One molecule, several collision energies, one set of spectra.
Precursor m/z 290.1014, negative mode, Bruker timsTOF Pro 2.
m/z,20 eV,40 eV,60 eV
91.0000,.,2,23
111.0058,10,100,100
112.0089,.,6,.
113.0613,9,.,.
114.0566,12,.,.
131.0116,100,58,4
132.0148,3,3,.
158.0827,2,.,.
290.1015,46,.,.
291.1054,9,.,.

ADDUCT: [M-H]-
FRAGMENTS: 131.0116 C6H2F3-, 114.0566 C5H8NO2-
FORMULA: C13H16F3NO3
SMILES: COCC(C)(CCO)NC(=O)c1cc(F)c(F)cc1F
